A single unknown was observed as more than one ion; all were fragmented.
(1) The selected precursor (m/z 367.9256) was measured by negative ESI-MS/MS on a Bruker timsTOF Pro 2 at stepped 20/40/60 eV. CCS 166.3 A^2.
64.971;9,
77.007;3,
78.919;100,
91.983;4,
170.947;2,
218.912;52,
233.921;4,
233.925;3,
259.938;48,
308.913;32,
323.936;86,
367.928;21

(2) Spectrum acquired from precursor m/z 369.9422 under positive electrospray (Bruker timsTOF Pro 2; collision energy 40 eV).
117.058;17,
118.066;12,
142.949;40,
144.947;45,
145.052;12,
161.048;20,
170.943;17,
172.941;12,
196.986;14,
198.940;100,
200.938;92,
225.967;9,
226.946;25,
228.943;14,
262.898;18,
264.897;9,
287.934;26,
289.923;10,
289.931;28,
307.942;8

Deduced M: 368.9329 from 367.9256 as [M-H]-; 368.9349 from 369.9422 as [M+H]+.
Give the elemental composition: C10H12BrNO5S2. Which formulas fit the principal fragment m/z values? from the [M+H]+ precursor, 307.942 C9H11BrNO2S2+; 289.923 C9H7BrO4S+; 287.934 C9H7BrNO3S+; 262.898 C7H4BrO4S+; 198.940 C7H4BrO2+. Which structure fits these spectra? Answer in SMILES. c1c(Br)cc(S(=O)(=O)NCCS(C)=O)cc1C(=O)O.
